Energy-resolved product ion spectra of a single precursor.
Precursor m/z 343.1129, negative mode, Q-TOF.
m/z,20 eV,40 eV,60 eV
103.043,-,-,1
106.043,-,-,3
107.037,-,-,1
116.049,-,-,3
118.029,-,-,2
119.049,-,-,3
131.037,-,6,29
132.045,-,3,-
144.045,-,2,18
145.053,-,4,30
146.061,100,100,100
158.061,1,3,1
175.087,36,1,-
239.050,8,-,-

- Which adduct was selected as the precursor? [M-H]-
- What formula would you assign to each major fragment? 175.087 C10H11N2O-, 146.061 C9H8NO-, 145.053 C9H7NO-, 144.045 C9H6NO-, 131.037 C8H5NO-
- What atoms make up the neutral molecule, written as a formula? C18H20N2O3S
- Give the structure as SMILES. Cc1cccc2oc(CCNS(=O)(=O)CCc3ccccc3)nc12
